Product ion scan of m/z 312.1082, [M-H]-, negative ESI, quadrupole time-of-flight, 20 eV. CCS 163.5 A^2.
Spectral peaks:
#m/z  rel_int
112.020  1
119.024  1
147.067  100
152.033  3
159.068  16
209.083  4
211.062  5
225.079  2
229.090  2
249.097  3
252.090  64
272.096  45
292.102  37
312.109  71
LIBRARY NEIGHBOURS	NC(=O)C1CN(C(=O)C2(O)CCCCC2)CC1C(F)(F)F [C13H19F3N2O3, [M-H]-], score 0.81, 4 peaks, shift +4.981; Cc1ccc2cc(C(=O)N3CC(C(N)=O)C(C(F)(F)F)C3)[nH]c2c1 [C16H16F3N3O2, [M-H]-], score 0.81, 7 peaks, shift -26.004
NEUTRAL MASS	313.1150
CANDIDATE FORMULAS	C13H14F3N5O (+1.4 ppm), C18H19NO2S (+5.8 ppm), C10H15N7O5 (+6.4 ppm), C12H24FNO3S2 (-8.6 ppm), C8H21ClN7O2P (-9.0 ppm); 38 CHNOPSFCl formulas within 10 ppm
FORMULA	C13H14F3N5O
FRAGMENTS	292.102 C13H12F2N5O-; 272.096 C13H11FN5O-; 252.090 C13H10N5O-; 211.062 C11H7N4O-; 209.083 C12H9N4-; 159.068 C8H7N4-; 147.067 C7H7N4-
GROUPS	amide; nitrile; pyrrolidine; trifluoromethyl
SMILES	Cc1nnc(N2CC(C(N)=O)C(C(F)(F)F)C2)c(C#N)c1C
